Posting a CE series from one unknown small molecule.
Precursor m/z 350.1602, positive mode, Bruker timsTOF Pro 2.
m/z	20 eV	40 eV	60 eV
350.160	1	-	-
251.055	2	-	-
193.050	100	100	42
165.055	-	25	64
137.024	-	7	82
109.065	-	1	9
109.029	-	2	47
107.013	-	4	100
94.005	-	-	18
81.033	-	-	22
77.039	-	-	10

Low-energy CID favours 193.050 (C10H9O4+), whereas high-energy CID favours 107.013 (C6H3O2+).
Q: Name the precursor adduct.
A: [M+H]+
Q: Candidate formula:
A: C18H23NO6
Q: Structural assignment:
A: COc1cc(C(=O)OCC(=O)N2CCC(C)CC2)cc2c1OCCO2
